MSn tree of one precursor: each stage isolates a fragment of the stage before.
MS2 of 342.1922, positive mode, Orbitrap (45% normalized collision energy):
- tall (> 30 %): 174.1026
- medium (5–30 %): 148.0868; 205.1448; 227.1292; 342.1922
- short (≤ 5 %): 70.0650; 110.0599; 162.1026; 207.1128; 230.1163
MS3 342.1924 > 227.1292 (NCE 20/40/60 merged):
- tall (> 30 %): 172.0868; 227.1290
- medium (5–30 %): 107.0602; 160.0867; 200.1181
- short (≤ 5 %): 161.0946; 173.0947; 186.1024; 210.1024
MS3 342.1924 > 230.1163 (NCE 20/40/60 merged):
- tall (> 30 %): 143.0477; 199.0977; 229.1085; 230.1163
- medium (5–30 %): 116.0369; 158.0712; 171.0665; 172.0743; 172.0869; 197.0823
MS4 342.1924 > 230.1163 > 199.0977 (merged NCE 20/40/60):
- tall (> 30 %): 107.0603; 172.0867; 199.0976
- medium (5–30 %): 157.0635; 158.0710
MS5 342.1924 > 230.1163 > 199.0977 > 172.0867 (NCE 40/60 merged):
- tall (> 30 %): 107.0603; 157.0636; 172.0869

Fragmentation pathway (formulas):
C18H24N5O2+ -(C5H9NO2)-> C13H15N4+
C18H24N5O2+ -(C6H10NO)-> C12H14N4O+ -(CH3O)-> C11H11N4+ -(CHN)-> C10H10N3+
Question: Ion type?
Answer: [M+H]+
Question: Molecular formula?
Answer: C18H23N5O2
Question: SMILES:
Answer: Cc1noc(C)c1CC(=O)N(C)C1CN(c2cc3c(nn2)CCC3)C1
